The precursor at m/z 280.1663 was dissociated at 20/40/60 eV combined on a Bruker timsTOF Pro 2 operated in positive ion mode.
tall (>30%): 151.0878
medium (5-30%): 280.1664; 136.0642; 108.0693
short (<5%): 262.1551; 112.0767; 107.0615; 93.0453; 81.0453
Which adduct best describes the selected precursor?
[M+H]+
Q: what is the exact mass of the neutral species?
279.1583
The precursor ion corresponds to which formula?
C14H22N3O3+
Formula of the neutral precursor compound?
C14H21N3O3
What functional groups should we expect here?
carboxylic acid; amide; piperidine; pyrazole
Putative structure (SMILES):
CC(C)c1cc(C(=O)N2CCC(C(=O)O)CC2)nn1C
